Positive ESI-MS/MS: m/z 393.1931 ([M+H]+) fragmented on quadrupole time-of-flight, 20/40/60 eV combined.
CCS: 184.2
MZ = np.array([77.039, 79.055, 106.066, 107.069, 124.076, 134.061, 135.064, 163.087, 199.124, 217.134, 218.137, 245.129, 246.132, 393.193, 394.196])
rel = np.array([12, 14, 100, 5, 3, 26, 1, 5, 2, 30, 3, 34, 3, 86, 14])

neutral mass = 392.1848
candidate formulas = C20H29N2O4P (-1.7 ppm), C21H29ClN2O3 (-2.2 ppm), C22H24N4O3 (+2.5 ppm), C19H30F2O4S (+6.5 ppm); 91 CHNOPSFCl formulas within 10 ppm
formula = C22H24N4O3
diagnostic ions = 77.039 = phenyl
groups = amide; methoxy; benzene ring; pyridine; piperidine
smiles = COc1ccccc1-c1noc(C2CCN(C(=O)c3ccc(C)c(C)n3)CC2)n1
